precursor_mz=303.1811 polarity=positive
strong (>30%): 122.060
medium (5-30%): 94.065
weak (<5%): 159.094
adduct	[M+H]+
neutral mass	302.1743
formula	C16H22N4O2
smiles	COc1ccc(CN2CC(CO)C(c3cnn(C)c3)C2)cn1
instrument	Bruker timsTOF Pro 2
collision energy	40 eV
ccs	176.4
